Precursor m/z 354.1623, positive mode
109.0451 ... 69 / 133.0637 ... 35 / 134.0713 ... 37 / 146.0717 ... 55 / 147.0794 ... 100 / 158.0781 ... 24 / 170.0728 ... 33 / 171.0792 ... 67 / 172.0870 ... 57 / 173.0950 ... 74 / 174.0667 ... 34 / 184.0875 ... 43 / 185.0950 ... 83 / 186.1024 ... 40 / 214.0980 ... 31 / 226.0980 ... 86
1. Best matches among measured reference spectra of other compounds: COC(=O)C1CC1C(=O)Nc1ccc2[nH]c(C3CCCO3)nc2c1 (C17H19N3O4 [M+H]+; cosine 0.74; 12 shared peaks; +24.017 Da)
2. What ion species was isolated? [M+H]+
3. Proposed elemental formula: C20H20FN3O2
4. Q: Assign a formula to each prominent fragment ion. 226.0980 C13H12N3O+, 184.0875 C11H10N3+, 172.0870 C10H10N3+, 146.0717 C8H8N3+, 109.0451 C7H6F+
5. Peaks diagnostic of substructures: 109.0451 = fluorobenzyl
6. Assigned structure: O=C(CCc1ccc(F)cc1)Nc1ccc2[nH]c(C3CCCO3)nc2c1
7. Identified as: 3-(4-fluorophenyl)-N-[2-(oxolan-2-yl)-1H-1,3-benzodiazol-5-yl]propanamide
8. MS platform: Bruker timsTOF Pro 2
9. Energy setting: 60 eV
10. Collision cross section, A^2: 191.5
